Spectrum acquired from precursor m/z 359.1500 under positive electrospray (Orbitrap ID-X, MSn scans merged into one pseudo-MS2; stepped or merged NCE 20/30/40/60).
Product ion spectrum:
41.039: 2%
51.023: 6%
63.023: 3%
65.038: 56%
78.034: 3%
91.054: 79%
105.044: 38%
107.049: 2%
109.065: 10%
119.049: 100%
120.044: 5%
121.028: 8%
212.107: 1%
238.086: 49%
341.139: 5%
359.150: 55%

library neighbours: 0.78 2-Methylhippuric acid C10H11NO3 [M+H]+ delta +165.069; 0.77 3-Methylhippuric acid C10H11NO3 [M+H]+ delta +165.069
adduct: [M+H]+
formula: C21H18N4O2
fragments: 238.086 C15H12NO2+; 119.049 C8H7O+; 91.054 C7H7+
smiles: Cc1cccc(C(=O)Nc2ccc(C(=O)NN=Cc3cccnc3)cc2)c1
